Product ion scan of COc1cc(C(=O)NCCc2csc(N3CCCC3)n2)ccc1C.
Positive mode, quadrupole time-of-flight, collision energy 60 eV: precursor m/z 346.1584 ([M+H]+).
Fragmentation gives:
strong (>30%): 85.011 181.080
medium (5-30%): 91.055 139.033
weak (<5%): 97.077 112.022 121.066 127.033 136.100 149.060 179.064
Collision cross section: 186.5
